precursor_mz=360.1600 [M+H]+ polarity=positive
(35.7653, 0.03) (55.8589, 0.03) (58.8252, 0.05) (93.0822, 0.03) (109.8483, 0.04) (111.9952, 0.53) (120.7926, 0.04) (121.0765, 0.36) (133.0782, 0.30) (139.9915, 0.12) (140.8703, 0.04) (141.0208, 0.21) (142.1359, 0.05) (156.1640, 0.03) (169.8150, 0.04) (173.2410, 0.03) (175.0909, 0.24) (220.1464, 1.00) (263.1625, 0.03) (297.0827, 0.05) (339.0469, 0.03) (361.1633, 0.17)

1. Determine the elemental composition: C18H22ClN5O
2. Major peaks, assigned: 121.0765 C7H9N2+, 111.9952 C5H3ClN+
3. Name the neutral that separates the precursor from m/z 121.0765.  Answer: C11H14ClN3O
4. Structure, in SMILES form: n1cc(C2C(CNc3ncccc3Cl)CCC(=O)N2C2CC2)cn1C
5. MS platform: Bruker timsTOF Pro 2
6. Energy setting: stepped 20/40/60 eV
7. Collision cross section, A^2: 183.4
